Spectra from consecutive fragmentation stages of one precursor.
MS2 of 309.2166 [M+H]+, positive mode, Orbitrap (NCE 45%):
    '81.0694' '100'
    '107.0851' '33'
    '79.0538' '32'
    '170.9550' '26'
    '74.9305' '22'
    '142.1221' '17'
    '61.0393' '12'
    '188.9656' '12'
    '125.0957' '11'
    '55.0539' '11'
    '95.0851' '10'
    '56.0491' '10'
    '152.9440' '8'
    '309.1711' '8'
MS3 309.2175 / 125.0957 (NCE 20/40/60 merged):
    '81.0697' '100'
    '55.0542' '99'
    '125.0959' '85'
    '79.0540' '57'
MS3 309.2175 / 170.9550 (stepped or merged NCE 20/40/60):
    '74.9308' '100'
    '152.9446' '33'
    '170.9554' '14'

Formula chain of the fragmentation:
C17H29N2O3+, minus C9H16N2O2 gives C8H13O+
formula: C17H28N2O3
smiles: O=C(NC1CC2(CCOCC2)C1)NC1CC2(CCOCC2)C1
